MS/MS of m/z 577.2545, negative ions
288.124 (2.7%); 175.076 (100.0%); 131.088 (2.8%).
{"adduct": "[2M-H]-", "neutral_mass": "289.1314", "formula": "C16H19NO4", "rdbe": "8", "smiles": "Cc1ccccc1C1CC1C(=O)N1CCOCC1C(=O)O", "instrument": "Bruker timsTOF Pro 2", "collision_energy": "60 eV", "ccs": "229.7"}
